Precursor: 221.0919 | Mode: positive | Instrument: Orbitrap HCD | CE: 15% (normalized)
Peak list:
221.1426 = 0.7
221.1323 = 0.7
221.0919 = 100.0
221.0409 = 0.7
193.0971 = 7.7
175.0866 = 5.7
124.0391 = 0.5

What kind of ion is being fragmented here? [M+H]+
Neutral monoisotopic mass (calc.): 220.0848
Write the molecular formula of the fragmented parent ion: C11H13N2O3+
What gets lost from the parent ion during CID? CO (carbon monoxide) to 193.0971; CH2O2 (formic acid (or H2O + CO)) to 175.0866
Assigned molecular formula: C11H12N2O3
What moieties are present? carboxylic acid, amide, pyridine, pyrrolidine
Annotation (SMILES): O=C(O)c1cccc(C(=O)N2CCCC2)n1
